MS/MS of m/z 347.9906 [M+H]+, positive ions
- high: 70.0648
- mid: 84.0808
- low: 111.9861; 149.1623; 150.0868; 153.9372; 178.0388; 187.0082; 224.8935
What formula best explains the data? C12H14BrNO4S
What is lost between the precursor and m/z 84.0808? C7H5BrO4S
Report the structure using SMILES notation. CCN(C1CC1)S(=O)(=O)c1ccc(C(=O)O)cc1Br
Title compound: 3-bromo-4-[cyclopropyl(ethyl)sulfamoyl]benzoic acid
Instrument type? Bruker timsTOF Pro 2
Energy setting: 40 eV
